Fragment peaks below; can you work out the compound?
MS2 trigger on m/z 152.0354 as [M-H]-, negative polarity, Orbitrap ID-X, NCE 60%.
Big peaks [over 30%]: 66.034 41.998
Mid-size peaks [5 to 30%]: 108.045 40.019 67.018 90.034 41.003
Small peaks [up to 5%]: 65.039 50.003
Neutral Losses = CO2 (carbon dioxide) to 108.045
Formula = C7H7NO3
Smiles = OC(=O)c1ccc(C)[nH]c1=O
Name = 2-Hydroxy-6-methylnicotinic acid
